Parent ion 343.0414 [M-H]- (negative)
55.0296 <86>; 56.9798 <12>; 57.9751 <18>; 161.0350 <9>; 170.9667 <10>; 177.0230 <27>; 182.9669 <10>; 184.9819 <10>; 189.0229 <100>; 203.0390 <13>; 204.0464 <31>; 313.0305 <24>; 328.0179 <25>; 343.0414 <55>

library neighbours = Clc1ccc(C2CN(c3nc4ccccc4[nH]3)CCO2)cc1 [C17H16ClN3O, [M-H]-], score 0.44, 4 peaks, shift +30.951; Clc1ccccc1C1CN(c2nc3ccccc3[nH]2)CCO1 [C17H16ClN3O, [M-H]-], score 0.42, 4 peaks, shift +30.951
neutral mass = 344.0499
formula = C16H13ClN4OS
neutral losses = CH3 (a methyl radical) to 328.0179; CH2O (formaldehyde) to 313.0305
smiles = Cn1c(SCC(=O)c2ccc(Cl)cc2)nnc1-c1cccnc1
instrument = Orbitrap ID-X
collision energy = merged NCE 20/30/60
